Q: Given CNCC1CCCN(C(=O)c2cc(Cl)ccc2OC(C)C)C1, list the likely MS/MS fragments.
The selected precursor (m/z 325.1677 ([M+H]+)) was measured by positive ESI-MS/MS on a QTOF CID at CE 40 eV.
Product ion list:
154.9900   100 <C7H4ClO2+>,
98.0971   38 <C6H12N+>,
129.1393   29 <C7H17N2+>,
179.0261   10 <C10H8ClO+>,
126.9951   5 <C6H4ClO+>,
252.0799   3 <C13H15ClNO2+>,
197.0366   3 <C10H10ClO2+>,
99.0005   3 <C5H4Cl+>
